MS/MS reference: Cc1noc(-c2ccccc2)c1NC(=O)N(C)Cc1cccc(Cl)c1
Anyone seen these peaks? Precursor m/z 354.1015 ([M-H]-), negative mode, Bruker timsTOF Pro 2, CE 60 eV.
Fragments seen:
77.038:63 102.035:5 114.034:22 116.050:4 130.030:4 131.036:12 150.011:100 160.041:14 171.056:57 172.064:7 182.073:17 184.081:4 184.087:14 185.036:10 192.010:8 199.049:14 257.057:3
